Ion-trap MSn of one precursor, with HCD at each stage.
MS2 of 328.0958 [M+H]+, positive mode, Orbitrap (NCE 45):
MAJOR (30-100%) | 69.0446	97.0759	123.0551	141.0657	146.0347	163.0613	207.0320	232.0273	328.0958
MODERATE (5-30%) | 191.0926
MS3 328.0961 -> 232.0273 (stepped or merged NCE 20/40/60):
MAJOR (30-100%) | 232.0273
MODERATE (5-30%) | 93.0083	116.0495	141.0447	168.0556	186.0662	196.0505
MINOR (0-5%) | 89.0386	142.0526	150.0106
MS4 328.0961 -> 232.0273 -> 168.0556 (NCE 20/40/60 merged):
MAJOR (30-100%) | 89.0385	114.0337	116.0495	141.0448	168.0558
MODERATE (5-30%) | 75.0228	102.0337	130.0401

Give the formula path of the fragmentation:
C16H15ClN5O+ -(C5H8N2)-> C11H7ClN3O+ -(CHClO)-> C10H6N3+
Q: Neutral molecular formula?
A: C16H14ClN5O
Q: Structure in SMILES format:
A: CCn1ccc(C(=O)Nc2cnc(-c3cccc(Cl)c3)nc2)n1
